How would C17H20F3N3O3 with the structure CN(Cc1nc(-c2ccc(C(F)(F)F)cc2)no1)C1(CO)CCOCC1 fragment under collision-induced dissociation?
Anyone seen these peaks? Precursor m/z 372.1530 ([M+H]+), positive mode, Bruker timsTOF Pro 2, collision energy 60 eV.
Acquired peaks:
"145.0269","100" [C7H4F3+] "187.0488","82" [C8H6F3N2+] "97.0652","49" [C6H9O+] "199.0488","26" [C9H6F3N2+] "79.0547","16" [C6H7+] "77.0391","11" [C6H5+] "172.0378","9" "114.0923","6" [C6H12NO+]
CCS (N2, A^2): 190.4
